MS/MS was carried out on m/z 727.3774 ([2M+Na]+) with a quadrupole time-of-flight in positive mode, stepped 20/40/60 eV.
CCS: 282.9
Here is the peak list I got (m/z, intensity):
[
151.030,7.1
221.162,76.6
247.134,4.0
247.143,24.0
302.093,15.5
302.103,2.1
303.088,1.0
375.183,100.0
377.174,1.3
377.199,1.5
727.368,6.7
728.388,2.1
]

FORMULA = C17H28N4O2S
SMILES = CCN(CC)C(=O)C1(NC(=O)Nc2nc(C)c(C)s2)CCCCC1
